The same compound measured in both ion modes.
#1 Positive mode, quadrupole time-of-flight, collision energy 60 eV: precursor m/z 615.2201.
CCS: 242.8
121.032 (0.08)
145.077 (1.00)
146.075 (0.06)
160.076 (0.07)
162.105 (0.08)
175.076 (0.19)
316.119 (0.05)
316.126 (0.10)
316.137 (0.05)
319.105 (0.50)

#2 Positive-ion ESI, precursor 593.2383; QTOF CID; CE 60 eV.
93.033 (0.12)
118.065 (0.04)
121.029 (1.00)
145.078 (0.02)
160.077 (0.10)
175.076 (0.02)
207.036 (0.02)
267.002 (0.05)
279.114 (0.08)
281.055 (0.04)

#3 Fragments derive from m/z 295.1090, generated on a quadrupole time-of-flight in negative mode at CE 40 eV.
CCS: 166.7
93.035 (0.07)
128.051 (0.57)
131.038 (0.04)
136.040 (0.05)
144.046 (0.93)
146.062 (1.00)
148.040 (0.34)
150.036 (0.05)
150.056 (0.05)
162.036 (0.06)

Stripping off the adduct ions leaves 296.1154 from 615.2201 as [2M+Na]+; 296.1155 from 593.2383 as [2M+H]+; 296.1163 from 295.1090 as [M-H]-.
{"formula": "C17H16N2O3", "fragments": "from the [M-H]- precursor, 148.040 C8H6NO2-, 146.062 C9H8NO-, 144.046 C9H6NO-, 128.051 C9H6N-, 93.035 C6H5O-", "smiles": "N1C(=O)CC(CNC(=O)c2cccc(O)c2)c2ccccc21"}
